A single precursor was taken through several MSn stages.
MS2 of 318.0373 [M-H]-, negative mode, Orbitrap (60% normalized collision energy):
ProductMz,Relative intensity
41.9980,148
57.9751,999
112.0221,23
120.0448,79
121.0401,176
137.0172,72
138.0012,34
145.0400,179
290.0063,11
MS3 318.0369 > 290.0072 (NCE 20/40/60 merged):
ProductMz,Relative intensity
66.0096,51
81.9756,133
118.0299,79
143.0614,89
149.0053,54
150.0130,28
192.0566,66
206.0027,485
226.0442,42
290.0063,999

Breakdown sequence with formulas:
C14H12N3O2S2- -(C2H4)-> C12H8N3O2S2-
1. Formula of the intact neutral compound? C14H13N3O2S2
2. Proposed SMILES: Cc1cc(C(N)=O)c(NC(=S)NC(=O)c2ccccc2)s1
